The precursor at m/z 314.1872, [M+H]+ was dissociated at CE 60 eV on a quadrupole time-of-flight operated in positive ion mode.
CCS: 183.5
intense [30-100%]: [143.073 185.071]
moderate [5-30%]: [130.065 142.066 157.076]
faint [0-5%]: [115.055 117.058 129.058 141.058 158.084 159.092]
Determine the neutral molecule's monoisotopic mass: 313.1790. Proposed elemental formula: C18H23N3O2. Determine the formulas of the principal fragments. 185.071 C11H9N2O+, 143.073 C10H9N+, 142.066 C10H8N+. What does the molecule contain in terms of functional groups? urea; benzene ring; pyridine. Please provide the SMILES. CCC(NC(=O)NCc1ccc2ncccc2c1)C1CCCO1.
